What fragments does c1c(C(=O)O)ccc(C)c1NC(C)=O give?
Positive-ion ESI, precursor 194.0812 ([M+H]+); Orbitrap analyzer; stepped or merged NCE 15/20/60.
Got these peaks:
BEGIN PEAKS
194.0808; 13%
176.0704; 100%
148.0755; 4%
108.0805; 5%
106.0648; 8%
95.0488; 9%
93.0570; 29%
91.0539; 6%
79.0539; 13%
77.0383; 3%
43.0177; 10%
END PEAKS
